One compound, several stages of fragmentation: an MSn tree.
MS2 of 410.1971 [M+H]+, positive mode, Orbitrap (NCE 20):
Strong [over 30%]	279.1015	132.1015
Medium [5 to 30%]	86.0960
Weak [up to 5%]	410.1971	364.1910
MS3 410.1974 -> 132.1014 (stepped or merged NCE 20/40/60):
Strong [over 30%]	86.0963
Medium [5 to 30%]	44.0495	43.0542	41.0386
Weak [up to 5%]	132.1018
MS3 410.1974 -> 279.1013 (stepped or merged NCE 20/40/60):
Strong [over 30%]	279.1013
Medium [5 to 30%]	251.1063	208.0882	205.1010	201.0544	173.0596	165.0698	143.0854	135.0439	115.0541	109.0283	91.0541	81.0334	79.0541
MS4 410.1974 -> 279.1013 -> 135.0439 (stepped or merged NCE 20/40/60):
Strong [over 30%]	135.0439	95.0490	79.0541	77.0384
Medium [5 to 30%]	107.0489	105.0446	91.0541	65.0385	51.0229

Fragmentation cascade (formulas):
C24H28NO5+ -(C18H14O3)-> C6H14NO2+
C24H28NO5+ -(C6H13NO2)-> C18H15O3+
Q: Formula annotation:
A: C24H27NO5
Q: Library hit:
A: EiM07-17296
Q: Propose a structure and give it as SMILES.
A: c1(Cc2c(C)c3ccc(O)c(CNC(CC(C)C)C(=O)O)c3oc2=O)ccccc1
